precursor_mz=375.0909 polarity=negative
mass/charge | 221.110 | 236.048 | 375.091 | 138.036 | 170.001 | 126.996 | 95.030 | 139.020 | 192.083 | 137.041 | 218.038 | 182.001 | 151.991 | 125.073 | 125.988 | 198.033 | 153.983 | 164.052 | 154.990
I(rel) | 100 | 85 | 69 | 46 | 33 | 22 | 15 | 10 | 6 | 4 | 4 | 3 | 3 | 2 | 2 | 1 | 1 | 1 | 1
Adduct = [M-H]-
Formula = C19H18ClFN2O3
Fragments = 236.048 C12H11ClNO2-, 221.110 C12H14FN2O-, 170.001 C7H5ClNO2-, 138.036 C7H5FNO-, 126.996 C6H4ClO-
Smiles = O=C(NC1CCN(C(=O)c2cc(Cl)ccc2O)CC1)c1ccc(F)cc1
Instrument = Bruker timsTOF Pro 2
Collision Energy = 40 eV
Ccs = 184.6
